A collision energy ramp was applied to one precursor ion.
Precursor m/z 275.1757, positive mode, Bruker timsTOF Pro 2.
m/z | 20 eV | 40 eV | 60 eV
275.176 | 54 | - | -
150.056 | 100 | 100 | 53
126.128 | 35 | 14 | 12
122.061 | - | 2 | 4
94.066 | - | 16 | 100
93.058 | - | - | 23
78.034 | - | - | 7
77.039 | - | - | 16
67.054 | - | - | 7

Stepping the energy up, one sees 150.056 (C8H8NO2+) lose its lead to 94.066 (C6H8N+).
- Selected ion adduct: [M+H]+
- Give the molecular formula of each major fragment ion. 150.056 C8H8NO2+; 126.128 C8H16N+; 94.066 C6H8N+; 93.058 C6H7N+; 77.039 C6H5+
- Proposed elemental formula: C16H22N2O2
- Predicted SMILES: Cc1cc(C)c(C(=O)N2CC3CCCCC3C2)c(=O)[nH]1
